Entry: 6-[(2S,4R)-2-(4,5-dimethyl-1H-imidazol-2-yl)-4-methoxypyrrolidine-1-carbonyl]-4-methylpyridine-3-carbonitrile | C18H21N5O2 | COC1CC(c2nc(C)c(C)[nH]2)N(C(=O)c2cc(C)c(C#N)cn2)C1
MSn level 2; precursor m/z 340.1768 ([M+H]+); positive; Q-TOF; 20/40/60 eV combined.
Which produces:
Ion m/z,relative abundance,label
90.034,0.029,C6H4N+
117.045,0.143,C7H5N2+
123.092,0.080,C7H11N2+
131.061,0.036,C8H7N2+
132.068,0.051,C8H8N2+
145.076,0.025,C9H9N2+
147.092,1.000,C9H11N2+
151.087,0.024,C8H11N2O+
190.098,0.031,C10H12N3O+
200.082,0.103,C11H10N3O+
218.093,0.030,C11H12N3O2+
308.151,0.093,C17H18N5O+
340.177,0.175,C18H22N5O2+
CCS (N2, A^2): 189.3
